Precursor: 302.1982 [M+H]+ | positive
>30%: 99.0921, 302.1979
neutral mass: 301.1903
candidate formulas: C16H23N5O (+2.2 ppm), C10H25F2N5O3 (-5.4 ppm), C11H23F4N5 (+6.5 ppm); 10 CHNOPSFCl formulas within 10 ppm
formula: C16H23N5O
precursor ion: C16H24N5O+
fragments: 99.0921 C5H11N2+
smiles: c12cnc(C3CC3)nc1CCN(C(=O)C1CNCCN1C)C2
name: 2-{2-cyclopropyl-5H,6H,7H,8H-pyrido[4,3-d]pyrimidine-6-carbonyl}-1-methylpiperazine
instrument: Bruker timsTOF Pro 2
collision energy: 20 eV
ccs: 180.5
